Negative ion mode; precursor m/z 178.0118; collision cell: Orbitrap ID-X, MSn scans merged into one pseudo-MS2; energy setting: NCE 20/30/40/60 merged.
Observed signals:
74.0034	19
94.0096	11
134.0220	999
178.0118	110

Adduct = [M-H]-
Neutral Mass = 179.0194
Candidate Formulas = C6H4F3NO2 (-1.9 ppm), C4H9N3OS2 (+2.1 ppm), C9H3F2NO (+4.5 ppm)
Formula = C6H4F3NO2
Fragments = 134.0220 C5H3F3N-
Rdbe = 4
Name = 5-(trifluoromethyl)-1H-pyrrole-3-carboxylic acid
Smiles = c1c(C(=O)O)c[nH]c1C(F)(F)F
